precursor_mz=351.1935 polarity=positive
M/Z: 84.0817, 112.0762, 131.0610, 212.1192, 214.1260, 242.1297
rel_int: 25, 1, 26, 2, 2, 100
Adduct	[M+H]+
Formula	C19H22N6O
Fragments	242.1297 C14H16N3O+, 131.0610 C8H7N2+, 84.0817 C5H10N+
Smiles	O=C(Cc1ccc2[nH]ncc2c1)N1CCCC1Cn1cc(C2CC2)nn1
Name	1-[(2S)-2-[(4-cyclopropyl-1H-1,2,3-triazol-1-yl)methyl]pyrrolidin-1-yl]-2-(1H-indazol-5-yl)ethan-1-one
Instrument	Bruker timsTOF Pro 2
Collision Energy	40 eV
Ccs	176.6
